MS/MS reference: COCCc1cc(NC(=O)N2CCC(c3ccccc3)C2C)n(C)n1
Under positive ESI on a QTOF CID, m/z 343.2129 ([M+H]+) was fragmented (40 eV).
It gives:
150.067 | 1000 [C7H8N3O+]; 182.093 | 111 [C8H12N3O2+]; 145.102 | 73 [C11H13+]; 117.071 | 30 [C9H9+]; 160.113 | 28 [C11H14N+]
